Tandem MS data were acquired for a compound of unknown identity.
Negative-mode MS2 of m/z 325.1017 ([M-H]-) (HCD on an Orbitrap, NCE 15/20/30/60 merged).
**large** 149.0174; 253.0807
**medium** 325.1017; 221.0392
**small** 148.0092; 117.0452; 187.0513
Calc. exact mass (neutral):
326.1089
Precursor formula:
C18H17N2O2S-
For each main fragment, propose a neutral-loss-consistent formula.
253.0807 C15H13N2S-, 221.0392 C10H9N2O2S-, 149.0174 C7H5N2S-, 148.0092 C7H4N2S-, 117.0452 C7H5N2-
What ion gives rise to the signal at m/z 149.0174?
C7H5N2S-
Loss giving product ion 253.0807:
C3H4O2
Composition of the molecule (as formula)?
C18H18N2O2S
Degrees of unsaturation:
11
Functional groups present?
carboxylic acid, thioether, benzene ring, imidazole
Enter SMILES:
O=C(O)CCn1c(SCCc2ccccc2)nc2ccccc21
